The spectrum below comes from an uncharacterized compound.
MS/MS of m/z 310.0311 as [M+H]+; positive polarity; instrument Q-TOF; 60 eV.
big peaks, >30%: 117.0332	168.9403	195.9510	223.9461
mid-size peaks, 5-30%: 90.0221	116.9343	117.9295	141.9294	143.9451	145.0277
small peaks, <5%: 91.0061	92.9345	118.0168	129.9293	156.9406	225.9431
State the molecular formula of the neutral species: C11H12BrN5O. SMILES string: O=C(c1cnn2cc(Br)cnc12)N1CCNCC1. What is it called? 1-{6-bromopyrazolo[1,5-a]pyrimidine-3-carbonyl}piperazine.
